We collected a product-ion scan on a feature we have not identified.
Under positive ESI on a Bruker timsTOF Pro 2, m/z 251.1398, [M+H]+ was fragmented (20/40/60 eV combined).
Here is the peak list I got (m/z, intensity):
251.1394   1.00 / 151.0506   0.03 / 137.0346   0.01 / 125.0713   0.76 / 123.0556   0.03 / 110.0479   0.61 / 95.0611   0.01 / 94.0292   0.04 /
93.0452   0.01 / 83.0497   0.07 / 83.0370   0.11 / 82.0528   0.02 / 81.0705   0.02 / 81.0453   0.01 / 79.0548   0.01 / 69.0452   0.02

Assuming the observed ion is [M+H]+, M is 251.1398 - 1.0073 = 250.1325 Da.
Tolerance 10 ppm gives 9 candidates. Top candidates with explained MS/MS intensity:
C10H19FN2O4 -1.4 ppm, 13%
C13H18N2O3 +3.1 ppm, 99%
C11H23O4P -3.5 ppm, 5%
C8H19ClN6O +6.5 ppm, 49%
C7H19N6O2P +7.2 ppm, 93%
Fragments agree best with C13H18N2O3, which has 6 rings plus double bonds and a +3.1 ppm error.
Diagnostic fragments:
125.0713 C6H9N2O+, loss of C7H10O2
110.0479 C5H6N2O+, loss of C8H13O2
94.0292 C5H4NO+, loss of C8H15NO2
83.0497 C5H7O+, loss of C8H12N2O2
83.0370 C4H5NO+, loss of C9H14NO2
Output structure COc1ccncc1NC(=O)CCC1CCOC1, formula C13H18N2O3.
